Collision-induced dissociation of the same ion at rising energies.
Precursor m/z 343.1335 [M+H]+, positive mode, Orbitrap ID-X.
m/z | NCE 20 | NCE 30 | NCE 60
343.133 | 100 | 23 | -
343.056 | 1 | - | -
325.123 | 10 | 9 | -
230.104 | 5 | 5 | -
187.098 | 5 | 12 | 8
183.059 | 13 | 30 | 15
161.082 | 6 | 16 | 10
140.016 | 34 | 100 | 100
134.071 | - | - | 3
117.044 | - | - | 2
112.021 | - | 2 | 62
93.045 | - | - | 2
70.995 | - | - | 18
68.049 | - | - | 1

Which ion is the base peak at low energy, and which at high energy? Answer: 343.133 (C16H19N6OS+) and 140.016 (C6H6NOS+), respectively.
- Which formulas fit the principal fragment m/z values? 187.098 C10H11N4+, 183.059 C8H11N2OS+, 161.082 C8H9N4+, 140.016 C6H6NOS+, 112.021 C5H6NS+
- Neutral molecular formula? C16H18N6OS
- 2D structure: Cc1nc(C)c(C(=O)NCCNc2cc(-n3cccc3)ncn2)s1
